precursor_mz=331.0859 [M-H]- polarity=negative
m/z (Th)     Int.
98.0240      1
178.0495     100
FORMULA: C17H17ClN2O3
SMILES: Cc1ccc(N2CC(C(=O)NCc3ccco3)CC2=O)cc1Cl
INSTRUMENT: Orbitrap ID-X
COLLISION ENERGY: 20% (normalized)
